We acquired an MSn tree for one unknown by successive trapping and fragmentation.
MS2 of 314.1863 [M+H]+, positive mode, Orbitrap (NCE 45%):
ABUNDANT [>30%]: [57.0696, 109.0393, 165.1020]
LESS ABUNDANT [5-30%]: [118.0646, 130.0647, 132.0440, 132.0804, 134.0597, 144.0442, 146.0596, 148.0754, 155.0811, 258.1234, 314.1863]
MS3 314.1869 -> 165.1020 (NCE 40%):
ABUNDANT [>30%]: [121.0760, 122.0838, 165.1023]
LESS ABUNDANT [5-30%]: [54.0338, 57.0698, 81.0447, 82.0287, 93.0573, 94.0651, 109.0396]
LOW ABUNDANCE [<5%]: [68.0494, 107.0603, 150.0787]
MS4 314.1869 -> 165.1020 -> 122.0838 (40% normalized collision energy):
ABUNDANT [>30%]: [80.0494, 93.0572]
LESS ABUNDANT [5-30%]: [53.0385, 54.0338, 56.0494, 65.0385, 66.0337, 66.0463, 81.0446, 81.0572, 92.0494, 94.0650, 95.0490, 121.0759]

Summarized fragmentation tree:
C18H24N3O2+ -(C9H11NO)-> C9H13N2O+ -(C2H3O)-> C7H10N2+
FORMULA: C18H23N3O2
SMILES: Cn1nc(C(C)(C)C)cc1C(=O)N1CC(CO)c2ccccc21
